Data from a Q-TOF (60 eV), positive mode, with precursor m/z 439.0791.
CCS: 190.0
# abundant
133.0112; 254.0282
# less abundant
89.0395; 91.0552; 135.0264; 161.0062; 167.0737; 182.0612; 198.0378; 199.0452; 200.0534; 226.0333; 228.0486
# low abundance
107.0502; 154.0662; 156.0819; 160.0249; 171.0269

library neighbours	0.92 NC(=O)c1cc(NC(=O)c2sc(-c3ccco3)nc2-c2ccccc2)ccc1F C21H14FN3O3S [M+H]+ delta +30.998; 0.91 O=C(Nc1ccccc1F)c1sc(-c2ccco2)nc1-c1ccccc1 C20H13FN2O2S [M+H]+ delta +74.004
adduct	[M+H]+
candidate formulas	C17H21F2O7PS (+1.0 ppm), C22H18N2O4S2 (+2.3 ppm), C13H22Cl2F2N4O4S (+2.6 ppm), C21H14N2O9 (+4.3 ppm); 350 CHNOPSFCl formulas within 10 ppm
formula	C22H18N2O4S2
precursor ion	C22H19N2O4S2+
fragments	254.0282 C14H8NO2S+; 228.0486 C13H10NOS+; 226.0333 C13H8NOS+; 200.0534 C12H10NS+; 198.0378 C12H8NS+; 91.0552 C7H7+; 89.0395 C7H5+
smiles	Cc1ccc(S(C)(=O)=O)cc1NC(=O)c1sc(-c2ccco2)nc1-c1ccccc1
